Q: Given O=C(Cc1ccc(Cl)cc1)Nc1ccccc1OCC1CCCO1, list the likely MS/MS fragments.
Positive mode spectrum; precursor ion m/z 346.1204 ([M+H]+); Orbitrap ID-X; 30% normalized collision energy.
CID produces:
194.1185 100 C11H16NO2+
85.0649 76 C5H9O+
125.0157 24 C7H6Cl+
67.0543 18 C5H7+
110.0603 16 C6H8NO+
176.1079 16 C11H14NO+
43.0179 16 C2H3O+
57.0700 11 C4H9+
262.0647 6 C14H13ClNO2+
134.0605 3 C8H8NO+
